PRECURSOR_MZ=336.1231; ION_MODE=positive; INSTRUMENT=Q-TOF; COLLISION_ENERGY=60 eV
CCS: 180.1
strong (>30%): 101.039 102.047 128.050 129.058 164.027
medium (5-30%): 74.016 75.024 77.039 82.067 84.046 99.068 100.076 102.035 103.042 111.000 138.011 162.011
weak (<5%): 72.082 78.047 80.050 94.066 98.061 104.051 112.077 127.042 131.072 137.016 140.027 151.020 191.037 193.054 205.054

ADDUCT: [M+H]+
PRECURSOR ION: C15H19ClN5O2+
DIAGNOSTIC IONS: 100.076 = methylene-morpholinium; 77.039 = phenyl
FORMULA: C15H18ClN5O2
SMILES: CC1OCCN(Cc2cn(-c3ccc(Cl)cc3)nn2)C1C(N)=O
